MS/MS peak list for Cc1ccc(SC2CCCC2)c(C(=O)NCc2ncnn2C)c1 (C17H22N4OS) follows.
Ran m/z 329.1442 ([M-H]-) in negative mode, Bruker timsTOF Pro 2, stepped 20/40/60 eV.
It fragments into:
<82.0413, 3> [C3H4N3-];<97.0119, 3>;<99.0274, 7> [C5H7S-];<122.0189, 4> [C7H6S-];<123.0281, 10> [C7H7S-];<229.1102, 8> [C12H13N4O-];<261.0816, 100> [C12H13N4OS-];<329.1442, 38> [C17H21N4OS-]
CCS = 181.4
